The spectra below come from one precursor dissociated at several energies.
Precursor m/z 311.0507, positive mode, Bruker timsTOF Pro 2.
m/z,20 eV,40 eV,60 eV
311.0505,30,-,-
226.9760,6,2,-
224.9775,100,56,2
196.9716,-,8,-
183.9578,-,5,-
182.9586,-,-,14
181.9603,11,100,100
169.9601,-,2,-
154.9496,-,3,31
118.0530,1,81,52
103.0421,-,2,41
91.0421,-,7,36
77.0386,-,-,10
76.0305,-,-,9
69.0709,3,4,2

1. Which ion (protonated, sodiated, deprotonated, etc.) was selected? [M+H]+
2. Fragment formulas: 224.9775 C7H6BrN4+, 154.9496 C6H4Br+
3. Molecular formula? C12H15BrN4O
4. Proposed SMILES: CC(C)(O)CCn1nnc(-c2ccc(Br)cc2)n1
